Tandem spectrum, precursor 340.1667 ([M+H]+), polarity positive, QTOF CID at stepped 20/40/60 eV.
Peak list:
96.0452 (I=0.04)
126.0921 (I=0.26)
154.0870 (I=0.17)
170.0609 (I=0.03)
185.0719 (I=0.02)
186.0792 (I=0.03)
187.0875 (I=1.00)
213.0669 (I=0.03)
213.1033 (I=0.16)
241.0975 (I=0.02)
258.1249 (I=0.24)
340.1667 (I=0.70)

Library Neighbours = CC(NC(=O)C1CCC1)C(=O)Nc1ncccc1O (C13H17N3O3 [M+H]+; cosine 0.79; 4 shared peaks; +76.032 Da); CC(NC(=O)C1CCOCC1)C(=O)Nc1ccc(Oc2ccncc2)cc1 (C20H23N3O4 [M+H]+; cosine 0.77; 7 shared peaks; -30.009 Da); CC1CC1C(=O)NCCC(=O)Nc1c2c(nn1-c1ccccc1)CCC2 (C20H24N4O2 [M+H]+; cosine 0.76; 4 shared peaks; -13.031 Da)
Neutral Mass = 339.1583
Candidate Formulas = C19H21N3O3 (+3.3 ppm), C7H21F4N9S (+5.2 ppm), C16H22F5NO (-8.1 ppm); 44 CHNOPSFCl formulas within 10 ppm
Formula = C19H21N3O3
Fragments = 258.1249 C14H16N3O2+; 213.1033 C13H13N2O+; 187.0875 C11H11N2O+; 154.0870 C8H12NO2+; 126.0921 C7H12NO+
Rdbe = 11
Smiles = c1cc(Oc2cccc(NC(=O)C(C)NC(=O)C3CCC3)c2)ccn1
